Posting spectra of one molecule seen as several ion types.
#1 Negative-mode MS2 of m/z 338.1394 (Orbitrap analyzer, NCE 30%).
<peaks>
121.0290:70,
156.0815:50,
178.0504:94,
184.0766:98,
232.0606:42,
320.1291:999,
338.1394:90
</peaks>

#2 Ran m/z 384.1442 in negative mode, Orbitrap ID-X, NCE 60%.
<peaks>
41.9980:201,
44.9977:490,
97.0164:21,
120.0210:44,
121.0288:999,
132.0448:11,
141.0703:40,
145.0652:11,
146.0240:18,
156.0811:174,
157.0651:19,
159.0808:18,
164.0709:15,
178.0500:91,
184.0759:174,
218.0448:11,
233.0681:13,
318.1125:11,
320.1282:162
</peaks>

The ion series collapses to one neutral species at 339.1467 from 338.1394 as [M-H]-, 339.1460 from 384.1442 as [M+HCOO]-.
Deduce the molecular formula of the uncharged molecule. C20H21NO4
Assign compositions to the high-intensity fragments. from the [M+HCOO]- precursor, 184.0759 C12H10NO-; 156.0811 C11H10N-; 121.0288 C7H5O2-; 44.9977 CHO2-; 41.9980 CNO-
Tentative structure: COC(=O)c1ccc(C(=O)NCC2(O)CCc3ccccc3C2)cc1
